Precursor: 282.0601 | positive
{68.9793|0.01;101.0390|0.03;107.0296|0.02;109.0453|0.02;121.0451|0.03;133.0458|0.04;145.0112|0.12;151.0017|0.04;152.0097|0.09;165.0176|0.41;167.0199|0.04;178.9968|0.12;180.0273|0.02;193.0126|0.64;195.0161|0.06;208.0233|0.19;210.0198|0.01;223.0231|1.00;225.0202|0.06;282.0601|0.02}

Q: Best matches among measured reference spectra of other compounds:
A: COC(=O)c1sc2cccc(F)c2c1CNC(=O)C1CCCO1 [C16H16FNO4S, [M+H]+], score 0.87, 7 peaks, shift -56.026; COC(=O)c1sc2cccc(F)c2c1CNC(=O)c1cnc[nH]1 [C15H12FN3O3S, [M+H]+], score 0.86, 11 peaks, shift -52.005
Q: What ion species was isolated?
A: [M+H]+
Q: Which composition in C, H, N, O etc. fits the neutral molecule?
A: C13H12FNO3S
Q: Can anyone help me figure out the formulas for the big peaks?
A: 223.0231 C11H8FO2S+; 208.0233 C10H7FNOS+; 193.0126 C10H6FOS+; 165.0176 C9H6FS+; 145.0112 C9H5S+
Q: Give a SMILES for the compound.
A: COC(=O)c1sc2cccc(F)c2c1CNC(C)=O
Q: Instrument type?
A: Bruker timsTOF Pro 2
Q: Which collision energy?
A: stepped 20/40/60 eV
Q: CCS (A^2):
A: 154.2
